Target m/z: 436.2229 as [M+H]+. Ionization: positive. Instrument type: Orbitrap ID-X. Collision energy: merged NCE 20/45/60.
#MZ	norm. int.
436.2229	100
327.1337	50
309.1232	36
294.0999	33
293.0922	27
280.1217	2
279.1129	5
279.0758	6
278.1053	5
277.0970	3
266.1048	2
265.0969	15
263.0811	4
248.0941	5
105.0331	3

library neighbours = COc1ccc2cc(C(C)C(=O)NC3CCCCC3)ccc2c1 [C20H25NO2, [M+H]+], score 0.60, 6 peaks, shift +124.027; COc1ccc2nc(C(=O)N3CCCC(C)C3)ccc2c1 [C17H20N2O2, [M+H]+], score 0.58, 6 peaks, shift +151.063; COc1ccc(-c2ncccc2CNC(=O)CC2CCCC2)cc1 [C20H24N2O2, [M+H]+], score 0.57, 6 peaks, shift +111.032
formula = C25H29N3O4
precursor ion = C25H30N3O4+
fragments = 309.1232 C18H17N2O3+, 294.0999 C17H14N2O3+, 293.0922 C17H13N2O3+, 265.0969 C16H13N2O2+, 248.0941 C16H12N2O+
smiles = COc1ccc(Nc2cc(C(=O)N3CCCC(C)C3)nc3cc(OC)c(OC)cc23)cc1
name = 6,7-DIMETHOXY-N-(4-METHOXYPHENYL)-2-(3-METHYLPIPERIDINE-1-CARBONYL)QUINOLIN-4-AMINE
